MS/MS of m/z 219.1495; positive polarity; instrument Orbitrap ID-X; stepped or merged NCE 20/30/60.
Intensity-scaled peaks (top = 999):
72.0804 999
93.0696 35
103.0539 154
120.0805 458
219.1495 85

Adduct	[M+H]+
Neutral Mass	218.1419
Precursor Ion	C13H19N2O+
Fragments	120.0805 C8H10N+, 103.0539 C8H7+, 93.0696 C7H9+, 72.0804 C4H10N+
Diagnostic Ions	120.0805 = phenylalanine immonium
Formula	C13H18N2O
Rdbe	6
Groups	lactam, secondary amine, benzene ring
Smiles	CC1(C)NC(Cc2ccccc2)C(=O)N1C
